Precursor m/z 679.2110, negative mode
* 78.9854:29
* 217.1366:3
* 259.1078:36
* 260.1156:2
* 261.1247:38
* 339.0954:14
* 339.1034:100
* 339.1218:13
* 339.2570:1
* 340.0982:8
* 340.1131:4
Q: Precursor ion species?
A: [2M-H]-
Q: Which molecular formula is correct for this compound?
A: C15H20N2O5S
Q: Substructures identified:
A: carboxylic acid; amide; sulfonamide; benzene ring; pyrrolidine
Q: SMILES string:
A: CS(=O)(=O)N1CCCC1C(=O)NCCc1cccc(C(=O)O)c1
Q: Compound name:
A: 3-{2-[(1-methanesulfonylpyrrolidin-2-yl)formamido]ethyl}benzoic acid
Q: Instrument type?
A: Bruker timsTOF Pro 2
Q: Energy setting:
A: 40 eV
Q: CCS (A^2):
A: 245.4
